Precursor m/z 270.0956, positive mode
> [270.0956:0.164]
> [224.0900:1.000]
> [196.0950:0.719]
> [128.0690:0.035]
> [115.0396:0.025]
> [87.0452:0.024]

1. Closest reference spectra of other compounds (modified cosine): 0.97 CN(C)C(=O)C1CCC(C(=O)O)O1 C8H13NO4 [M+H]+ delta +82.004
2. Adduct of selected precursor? [M+H]+
3. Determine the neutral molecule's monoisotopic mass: 269.0875
4. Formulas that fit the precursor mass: C10H14F3NO4 (+3.1 ppm), C16H15NOS (+3.3 ppm), C12H15NO6 (-6.0 ppm), C10H18Cl2FN3 (+8.0 ppm), C13H19NOS2 (-9.2 ppm); 20 CHNOPSFCl formulas within 10 ppm
5. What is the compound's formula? C10H14F3NO4
6. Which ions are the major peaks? 224.0900 C9H13F3NO2+, 196.0950 C8H13F3NO+, 128.0690 C4H9F3N+
7. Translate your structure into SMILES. O=C(O)C1CCC(C(=O)NCCCC(F)(F)F)O1
8. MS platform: Bruker timsTOF Pro 2
9. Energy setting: 20 eV
10. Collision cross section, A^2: 151.6
